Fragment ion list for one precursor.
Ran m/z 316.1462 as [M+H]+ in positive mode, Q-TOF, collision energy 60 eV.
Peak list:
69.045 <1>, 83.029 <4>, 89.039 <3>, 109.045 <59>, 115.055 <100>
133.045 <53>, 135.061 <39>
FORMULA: C17H18FN3O2
NAME: 1-(2-fluorophenyl)-N-[(1S,2R,3R)-3-hydroxy-2-(1H-pyrazol-1-yl)cyclobutyl]cyclopropane-1-carboxamide
SMILES: O=C(NC1CC(O)C1n1cccn1)C1(c2ccccc2F)CC1
